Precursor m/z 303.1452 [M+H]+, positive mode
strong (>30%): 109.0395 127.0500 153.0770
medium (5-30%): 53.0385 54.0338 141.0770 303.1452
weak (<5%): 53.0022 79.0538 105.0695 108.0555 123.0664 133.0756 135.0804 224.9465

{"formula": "C15H18N4O3", "smiles": "CCc1ccc(OCC(=O)NNC(=O)c2cc(C)[nH]n2)cc1", "instrument": "Orbitrap ID-X, MSn scans merged into one pseudo-MS2", "collision_energy": "NCE 15/20/40/60 merged"}
